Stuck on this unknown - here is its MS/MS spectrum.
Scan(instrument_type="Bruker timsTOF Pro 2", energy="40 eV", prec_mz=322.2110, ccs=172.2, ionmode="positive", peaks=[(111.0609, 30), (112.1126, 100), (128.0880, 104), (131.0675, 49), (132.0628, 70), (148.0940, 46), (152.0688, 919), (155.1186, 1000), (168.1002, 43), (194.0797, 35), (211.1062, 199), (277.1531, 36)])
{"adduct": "[M+H]+", "formula": "C15H26F3N3O", "smiles": "CN(C)C1CCC(NC(=O)N2CCC(C(F)(F)F)C2(C)C)C1", "name": "N-[3-(dimethylamino)cyclopentyl]-2,2-dimethyl-3-(trifluoromethyl)pyrrolidine-1-carboxamide"}
